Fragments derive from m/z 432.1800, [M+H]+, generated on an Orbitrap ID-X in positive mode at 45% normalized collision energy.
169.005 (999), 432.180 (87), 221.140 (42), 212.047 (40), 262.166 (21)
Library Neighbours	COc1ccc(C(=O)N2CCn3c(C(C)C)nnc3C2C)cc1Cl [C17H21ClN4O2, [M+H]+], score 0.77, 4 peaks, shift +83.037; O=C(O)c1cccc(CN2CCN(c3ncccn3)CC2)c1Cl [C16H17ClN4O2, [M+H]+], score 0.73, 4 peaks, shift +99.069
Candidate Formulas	C21H26ClN5O3 (+0.7 ppm), C18H30Cl2F3N3O (+2.1 ppm), C19H25N7O3S (-2.9 ppm); 73 CHNOPSFCl formulas within 5 ppm
Formula	C21H26ClN5O3
Fragments	221.140 C11H17N4O+; 212.047 C10H11ClNO2+; 169.005 C8H6ClO2+
Smiles	COc1ccc(Cl)cc1C(=O)N1CCN(c2nc(C)cc(N3CCOCC3)n2)CC1
